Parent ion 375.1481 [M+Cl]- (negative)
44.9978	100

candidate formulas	C20H24N2O3 (0.0 ppm), C10H22F2N8O3 (+1.2 ppm), C14H25N6O2P (+3.1 ppm); 20 CHNOPSFCl formulas within 5 ppm
formula	C20H24N2O3
smiles	CC(C)Oc1ccccc1CNC(=O)NC1c2ccccc2CC1O
instrument	Orbitrap ID-X
collision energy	60% (normalized)
